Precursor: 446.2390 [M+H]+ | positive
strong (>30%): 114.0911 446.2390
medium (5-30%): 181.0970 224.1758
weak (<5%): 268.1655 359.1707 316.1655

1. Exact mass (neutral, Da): 445.2325
2. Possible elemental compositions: C19H35ClF3N3O3 (-0.4 ppm), C17H31F4N5O4 (+1.1 ppm), C22H31N5O5 (-1.8 ppm), C13H33FN9O5P (-2.0 ppm); 51 CHNOPSFCl formulas within 5 ppm
3. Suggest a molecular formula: C22H31N5O5
4. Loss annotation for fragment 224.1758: C10H10N2O4
5. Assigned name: 1-[3-(3,4-DIMETHOXYPHENYL)-1,2,4-OXADIAZOL-5-YL]-N-[2-(MORPHOLIN-4-YL)ETHYL]PIPERIDINE-4-CARBOXAMIDE
6. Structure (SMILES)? COc1ccc(-c2noc(N3CCC(C(=O)NCCN4CCOCC4)CC3)n2)cc1OC
7. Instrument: Orbitrap ID-X
8. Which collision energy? 20% (normalized)
